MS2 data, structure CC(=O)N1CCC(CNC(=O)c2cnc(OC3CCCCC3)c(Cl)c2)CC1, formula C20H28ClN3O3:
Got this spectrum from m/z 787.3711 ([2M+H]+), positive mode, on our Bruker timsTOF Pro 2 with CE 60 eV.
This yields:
98.097 3 C6H12N+
140.107 4 C8H14NO+
155.986 8 C6H3ClNO2+
157.134 32 C8H17N2O+
312.111 100 C14H19ClN3O3+
Ion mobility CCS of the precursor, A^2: 277.7
